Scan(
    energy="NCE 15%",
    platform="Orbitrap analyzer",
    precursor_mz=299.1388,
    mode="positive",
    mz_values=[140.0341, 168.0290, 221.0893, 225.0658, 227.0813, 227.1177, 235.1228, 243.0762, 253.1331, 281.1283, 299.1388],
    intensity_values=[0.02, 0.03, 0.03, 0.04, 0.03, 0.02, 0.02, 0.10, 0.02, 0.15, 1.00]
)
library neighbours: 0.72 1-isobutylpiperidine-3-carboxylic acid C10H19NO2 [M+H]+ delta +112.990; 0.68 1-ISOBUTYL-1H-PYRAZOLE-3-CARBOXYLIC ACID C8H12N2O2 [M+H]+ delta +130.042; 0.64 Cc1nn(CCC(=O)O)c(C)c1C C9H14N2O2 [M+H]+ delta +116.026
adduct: [M+H]+
neutral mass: 298.1317
candidate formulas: C17H18N2O3 (-0.7 ppm), C8H20FN6O3P (-1.1 ppm), C14H22ClF3O (+1.3 ppm); 17 CHNOPSFCl formulas within 5 ppm
formula: C17H18N2O3
smiles: CCCCN(C(=O)c1cccc(C(=O)O)n1)c1ccccc1
